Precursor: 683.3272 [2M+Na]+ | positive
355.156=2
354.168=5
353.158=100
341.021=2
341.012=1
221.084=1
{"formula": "C17H22N4O3", "smiles": "CCc1n[nH]c(C2CN(C(=O)C(OC)c3ccccc3)CCO2)n1", "instrument": "Bruker timsTOF Pro 2", "collision_energy": "40 eV", "ccs": "254.7"}
